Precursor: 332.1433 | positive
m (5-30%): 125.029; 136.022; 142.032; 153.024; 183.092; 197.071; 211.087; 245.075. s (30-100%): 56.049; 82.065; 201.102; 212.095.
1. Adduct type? [M+H]+
2. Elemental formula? C17H21N3O2S
3. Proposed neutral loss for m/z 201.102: C5H9NOS
4. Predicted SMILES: Cn1c(C)c(CC(=S)N2CCOCC2)c(=O)n1-c1ccccc1
5. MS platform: Orbitrap ID-X
6. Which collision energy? 60% (normalized)
